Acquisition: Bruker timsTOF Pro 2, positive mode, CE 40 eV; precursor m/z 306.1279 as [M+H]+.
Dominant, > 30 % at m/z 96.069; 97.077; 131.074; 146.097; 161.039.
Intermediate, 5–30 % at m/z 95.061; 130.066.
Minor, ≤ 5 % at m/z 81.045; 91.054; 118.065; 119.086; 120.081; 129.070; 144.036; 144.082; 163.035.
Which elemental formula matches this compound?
C15H19N3O2S
Predicted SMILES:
Cc1ccc2c(c1)CCCN2S(=O)(=O)c1c(C)n[nH]c1C
Compound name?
1-[(3,5-dimethyl-1H-pyrazol-4-yl)sulfonyl]-6-methyl-1,2,3,4-tetrahydroquinoline
